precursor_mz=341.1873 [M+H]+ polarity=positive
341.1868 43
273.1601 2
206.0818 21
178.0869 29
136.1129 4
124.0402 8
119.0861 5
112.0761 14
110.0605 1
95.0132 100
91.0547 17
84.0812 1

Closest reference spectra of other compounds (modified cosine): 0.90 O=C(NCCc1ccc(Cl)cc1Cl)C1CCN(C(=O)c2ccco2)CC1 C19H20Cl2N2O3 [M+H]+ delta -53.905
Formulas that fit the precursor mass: C13H24N8OS (+1.9 ppm), C20H24N2O3 (+3.9 ppm), C17H28N2O3S (-6.0 ppm), C13H21FN8O2 (+8.4 ppm); 40 CHNOPSFCl formulas within 10 ppm
Molecular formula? C20H24N2O3
Precursor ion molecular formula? C20H25N2O3+
Which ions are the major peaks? 206.0818 C11H12NO3+, 178.0869 C10H12NO2+, 136.1129 C9H14N+, 124.0402 C6H6NO2+, 119.0861 C9H11+, 112.0761 C6H10NO+, 95.0132 C5H3O2+, 91.0547 C7H7+
Functional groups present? amide, benzene ring, piperidine, furan
Give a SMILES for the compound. CC(CNC(=O)C1CCN(C(=O)c2ccco2)CC1)c1ccccc1
Instrument: Bruker timsTOF Pro 2
Which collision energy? stepped 20/40/60 eV
Collision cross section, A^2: 180.2
